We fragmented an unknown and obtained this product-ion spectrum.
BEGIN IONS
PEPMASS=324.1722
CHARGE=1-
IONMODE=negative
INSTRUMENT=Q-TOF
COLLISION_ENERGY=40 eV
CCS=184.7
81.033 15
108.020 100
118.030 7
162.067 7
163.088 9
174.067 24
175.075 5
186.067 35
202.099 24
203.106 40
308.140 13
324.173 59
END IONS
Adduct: [M-H]-
Formula: C19H23N3O2
Groups: amide, methoxy, benzene ring, pyrazole
Smiles: COc1ccc(Cn2nccc2NC(=O)C2CC3CCC2C3)cc1
